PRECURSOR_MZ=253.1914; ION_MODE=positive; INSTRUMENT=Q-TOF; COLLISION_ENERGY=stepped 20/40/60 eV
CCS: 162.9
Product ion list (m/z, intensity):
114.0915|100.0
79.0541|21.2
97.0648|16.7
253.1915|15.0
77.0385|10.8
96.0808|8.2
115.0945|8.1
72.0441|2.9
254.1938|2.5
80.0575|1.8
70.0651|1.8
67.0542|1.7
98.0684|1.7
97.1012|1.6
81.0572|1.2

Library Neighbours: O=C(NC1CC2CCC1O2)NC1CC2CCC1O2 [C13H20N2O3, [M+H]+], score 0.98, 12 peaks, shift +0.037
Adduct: [M+H]+
Formula: C14H24N2O2
Groups: urea
Smiles: O=C(NC1CCCCCC1)NC1CC2CCC1O2
